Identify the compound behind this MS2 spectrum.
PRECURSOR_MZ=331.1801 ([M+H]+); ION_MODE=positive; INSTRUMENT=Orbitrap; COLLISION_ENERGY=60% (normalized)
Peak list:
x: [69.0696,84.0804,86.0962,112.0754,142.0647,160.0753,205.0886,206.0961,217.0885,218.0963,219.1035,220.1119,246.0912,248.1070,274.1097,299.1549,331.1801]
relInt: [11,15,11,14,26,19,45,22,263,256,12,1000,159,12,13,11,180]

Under [M+H]+, neutral M equals 331.1801 - 1.0073 = 330.1728 Da.
17 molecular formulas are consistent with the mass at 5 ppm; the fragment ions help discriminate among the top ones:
C12H20F2N8O 0.0 ppm, 82%
C14H23F5N2O -0.7 ppm, 97%
C22H22N2O -1.2 ppm, 99%
C15H19FN8 +3.5 ppm, 88%
C10H25F2N6O2P -5.0 ppm, 56%
Final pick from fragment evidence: C22H22N2O, at -1.2 ppm, RDBE 13.
Which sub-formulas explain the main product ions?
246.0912 C17H12NO+, loss of piperidine (C5H11N)
220.1119 C16H14N+, loss of C6H9NO
218.0963 C16H12N+, loss of C6H11NO
217.0885 C16H11N+, loss of C6H12NO
205.0886 C15H11N+, loss of C7H12NO
Annotation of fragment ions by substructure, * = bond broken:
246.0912 *C(=O)c1c(C)c(-c2ccccc2)nc2ccccc12
220.1119 *c1c(C)c(-c2ccccc2)nc2ccccc12
218.0963 *c1c(C)c(-c2ccccc2)nc2ccccc12
217.0885 *c1c(C)c(-c2ccccc2)nc2ccccc12
Best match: (3-methyl-2-phenylquinolin-4-yl)(piperidin-1-yl)methanone (C22H22N2O), SMILES N1(C(=O)c2c(C)c(-c3ccccc3)nc3ccccc23)CCCCC1
